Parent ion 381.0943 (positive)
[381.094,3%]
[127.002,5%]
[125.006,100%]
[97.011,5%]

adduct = [M+H]+
formula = C17H20N2O4S2
precursor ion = C17H21N2O4S2+
smiles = COc1ccc(S(=O)(=O)N2CCN(C(=O)c3sccc3C)CC2)cc1
instrument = Bruker timsTOF Pro 2
collision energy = 20/40/60 eV combined
ccs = 186.3
